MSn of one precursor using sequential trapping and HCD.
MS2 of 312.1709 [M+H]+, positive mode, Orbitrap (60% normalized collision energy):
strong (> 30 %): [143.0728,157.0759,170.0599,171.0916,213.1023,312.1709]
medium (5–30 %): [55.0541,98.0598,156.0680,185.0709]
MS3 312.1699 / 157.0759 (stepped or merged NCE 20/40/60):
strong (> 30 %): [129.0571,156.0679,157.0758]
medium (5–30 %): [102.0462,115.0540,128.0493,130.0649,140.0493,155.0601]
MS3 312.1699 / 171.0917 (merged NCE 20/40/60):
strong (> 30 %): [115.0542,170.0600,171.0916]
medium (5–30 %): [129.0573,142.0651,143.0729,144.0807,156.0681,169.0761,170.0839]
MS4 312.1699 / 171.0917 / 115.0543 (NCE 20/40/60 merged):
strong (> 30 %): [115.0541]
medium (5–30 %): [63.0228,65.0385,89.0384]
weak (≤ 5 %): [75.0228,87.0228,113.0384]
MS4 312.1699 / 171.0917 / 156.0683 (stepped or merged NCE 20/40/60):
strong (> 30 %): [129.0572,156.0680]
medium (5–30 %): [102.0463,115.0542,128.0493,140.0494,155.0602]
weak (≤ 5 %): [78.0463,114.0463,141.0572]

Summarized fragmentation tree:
C18H22N3O2+, minus C8H13NO2 gives C10H9N2+
C18H22N3O2+, minus C7H11NO2 gives C11H11N2+, minus C2H4N2 gives C9H7+
C18H22N3O2+, minus C7H11NO2 gives C11H11N2+, minus CH3 gives C10H8N2+
FORMULA	C18H21N3O2
NAME	4-[2-(pyrrolidine-1-carbonyl)morpholin-4-yl]quinoline
SMILES	O=C(C1CN(c2ccnc3ccccc23)CCO1)N1CCCC1
